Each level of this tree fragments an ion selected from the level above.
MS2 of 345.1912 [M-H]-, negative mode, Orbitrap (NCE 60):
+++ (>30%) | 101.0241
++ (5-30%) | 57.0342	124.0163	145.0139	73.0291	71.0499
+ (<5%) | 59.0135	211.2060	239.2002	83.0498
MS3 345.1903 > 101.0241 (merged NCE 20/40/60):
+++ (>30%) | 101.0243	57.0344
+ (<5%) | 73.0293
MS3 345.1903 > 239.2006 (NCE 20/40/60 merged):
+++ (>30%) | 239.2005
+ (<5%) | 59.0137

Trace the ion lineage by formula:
C17H29O7- -(C13H24O4)-> C4H5O3-
C17H29O7- -(C2H2O5)-> C15H27O2-
Which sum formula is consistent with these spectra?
C17H30O7
NP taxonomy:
Fatty acids > Fatty Acids and Conjugates
Structural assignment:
CCCCCCCCCCC(C(=O)O)C(O)(CCC(=O)O)C(=O)O
Annotated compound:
(3S,4S)-3-hydroxytetradecane-1,3,4-tricarboxylic acid
Name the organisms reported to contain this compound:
Artemisia granatensis
